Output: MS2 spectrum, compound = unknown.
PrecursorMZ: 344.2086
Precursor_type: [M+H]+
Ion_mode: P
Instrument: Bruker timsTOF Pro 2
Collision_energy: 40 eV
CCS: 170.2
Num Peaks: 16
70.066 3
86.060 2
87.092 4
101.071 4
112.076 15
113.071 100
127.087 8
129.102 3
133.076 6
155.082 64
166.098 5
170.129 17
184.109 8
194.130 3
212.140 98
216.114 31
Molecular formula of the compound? C18H25N5O2
Which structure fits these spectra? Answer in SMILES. CC(=O)N1CCN(C(=O)NCCCn2c(C)nc3ccccc32)CC1
